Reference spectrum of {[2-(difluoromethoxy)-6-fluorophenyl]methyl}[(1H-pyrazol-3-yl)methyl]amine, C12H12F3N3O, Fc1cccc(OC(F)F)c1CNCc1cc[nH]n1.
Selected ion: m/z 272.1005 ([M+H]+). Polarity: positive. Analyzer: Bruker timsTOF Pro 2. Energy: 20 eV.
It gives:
peaks:
- mz: 81.045
  intensity: 188
- mz: 109.045
  intensity: 30
- mz: 127.036
  intensity: 55
- mz: 152.051
  intensity: 67
- mz: 175.037
  intensity: 1000
- mz: 192.064
  intensity: 406
- mz: 232.089
  intensity: 78
- mz: 235.069
  intensity: 46
- mz: 255.075
  intensity: 24
- mz: 272.101
  intensity: 733
